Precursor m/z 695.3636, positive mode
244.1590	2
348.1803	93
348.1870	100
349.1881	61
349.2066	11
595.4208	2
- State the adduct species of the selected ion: [2M+H]+
- Chemical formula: C17H25N5OS
- Please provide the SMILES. Cc1c(C(=O)NC2CCc3nc(N)sc3C2)cnn1C(CC)CC
- Instrument: Bruker timsTOF Pro 2
- Energy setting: 20 eV
- CCS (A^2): 279.6
